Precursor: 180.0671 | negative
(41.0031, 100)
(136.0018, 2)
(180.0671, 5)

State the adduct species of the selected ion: [M-H]-. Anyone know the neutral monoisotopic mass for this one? 181.0739. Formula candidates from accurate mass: C9H11NO3 (+2.7 ppm), C6H12FNO4 (-3.6 ppm), C7H13F2NS (+3.9 ppm). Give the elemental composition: C9H11NO3. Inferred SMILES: O=C(O)c1cc(C2CCCC2)no1. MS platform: Orbitrap ID-X. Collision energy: NCE 15%.
